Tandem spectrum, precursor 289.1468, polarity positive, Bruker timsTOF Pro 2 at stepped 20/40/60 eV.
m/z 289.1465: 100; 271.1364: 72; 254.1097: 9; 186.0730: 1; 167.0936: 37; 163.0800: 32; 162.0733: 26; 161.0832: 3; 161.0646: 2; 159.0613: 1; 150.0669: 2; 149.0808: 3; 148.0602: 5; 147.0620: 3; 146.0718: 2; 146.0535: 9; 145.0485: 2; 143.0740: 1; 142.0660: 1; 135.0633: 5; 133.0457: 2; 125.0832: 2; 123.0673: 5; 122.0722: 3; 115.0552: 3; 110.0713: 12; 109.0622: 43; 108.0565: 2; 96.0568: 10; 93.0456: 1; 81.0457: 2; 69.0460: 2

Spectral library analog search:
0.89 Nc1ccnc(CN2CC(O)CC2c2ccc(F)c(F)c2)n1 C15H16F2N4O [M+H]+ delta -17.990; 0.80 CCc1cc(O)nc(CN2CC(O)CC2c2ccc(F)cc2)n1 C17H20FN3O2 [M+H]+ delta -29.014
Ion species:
[M+H]+
Formula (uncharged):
C15H17FN4O
Annotated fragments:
271.1364 C15H16FN4+, 167.0936 C7H11N4O+, 163.0800 C10H10FN+
Annotated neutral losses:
H2O (water) to 271.1364
Candidate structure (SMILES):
Nc1ccnc(CN2CC(O)CC2c2ccc(F)cc2)n1
